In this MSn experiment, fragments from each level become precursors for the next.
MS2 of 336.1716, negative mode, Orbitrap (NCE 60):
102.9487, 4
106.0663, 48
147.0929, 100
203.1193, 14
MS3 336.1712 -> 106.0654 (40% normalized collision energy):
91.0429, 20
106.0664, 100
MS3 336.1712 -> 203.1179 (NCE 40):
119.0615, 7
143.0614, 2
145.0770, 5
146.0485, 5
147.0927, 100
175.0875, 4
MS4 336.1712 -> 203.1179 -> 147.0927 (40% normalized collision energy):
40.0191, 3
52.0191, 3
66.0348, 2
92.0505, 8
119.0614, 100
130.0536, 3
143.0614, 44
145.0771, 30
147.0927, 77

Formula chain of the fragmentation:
C20H22N3O2- -(C13H14N2O2)-> C7H8N-
C20H22N3O2- -(C8H7NO)-> C12H15N2O- -(C3H4O)-> C9H11N2-
Q: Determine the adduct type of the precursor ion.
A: [M-H]-
Q: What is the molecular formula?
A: C20H23N3O2
Q: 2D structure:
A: CCC(=O)N1CCCc2ccc(NC(=O)Nc3cccc(C)c3)cc21
